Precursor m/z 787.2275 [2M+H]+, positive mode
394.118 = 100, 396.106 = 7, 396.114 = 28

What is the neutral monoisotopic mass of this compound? 393.1091
Give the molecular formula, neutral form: C18H20ClN3O5
Best-matching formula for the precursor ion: C36H41Cl2N6O10+
MS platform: Bruker timsTOF Pro 2
CE: 20 eV
CCS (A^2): 268.9
